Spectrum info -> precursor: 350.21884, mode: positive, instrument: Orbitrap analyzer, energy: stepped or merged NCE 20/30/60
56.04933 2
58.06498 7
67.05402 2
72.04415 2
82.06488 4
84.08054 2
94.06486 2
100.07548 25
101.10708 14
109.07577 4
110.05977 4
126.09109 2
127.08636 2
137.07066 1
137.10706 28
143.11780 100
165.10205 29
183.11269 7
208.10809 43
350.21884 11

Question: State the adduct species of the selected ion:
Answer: [M+H]+
Question: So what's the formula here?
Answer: C17H27N5O3
Question: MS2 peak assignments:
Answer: 208.10809 C10H14N3O2+; 165.10205 C9H13N2O+; 143.11780 C7H15N2O+; 137.10706 C8H13N2+; 100.07548 C5H10NO+
Question: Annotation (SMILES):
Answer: C(C)(=O)N1CCCN(C(=O)NCc2c(CC)c(CC)n[nH]c2=O)CC1
